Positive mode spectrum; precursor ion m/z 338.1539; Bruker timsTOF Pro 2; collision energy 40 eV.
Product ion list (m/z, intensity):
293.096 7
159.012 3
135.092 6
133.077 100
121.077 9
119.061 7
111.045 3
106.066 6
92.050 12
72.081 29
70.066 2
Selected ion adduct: [M+H]+. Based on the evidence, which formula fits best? C16H23N3O3S. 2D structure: Cc1cc(S(=O)(=O)N(CCN(C)C)Cc2ccccn2)c(C)o1. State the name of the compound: N-[2-(dimethylamino)ethyl]-2,5-dimethyl-N-[(pyridin-2-yl)methyl]furan-3-sulfonamide.
